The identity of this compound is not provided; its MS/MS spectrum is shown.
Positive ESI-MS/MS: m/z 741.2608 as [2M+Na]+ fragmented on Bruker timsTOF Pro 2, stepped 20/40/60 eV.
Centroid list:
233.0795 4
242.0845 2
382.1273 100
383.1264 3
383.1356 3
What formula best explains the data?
C19H21NO6
Q: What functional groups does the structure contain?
carboxylic acid, amide, methoxy, benzene ring
Annotation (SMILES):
COc1cccc(COC(C)C(=O)Nc2ccc(OC)cc2C(=O)O)c1
Proposed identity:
5-methoxy-2-{2-[(3-methoxyphenyl)methoxy]propanamido}benzoic acid
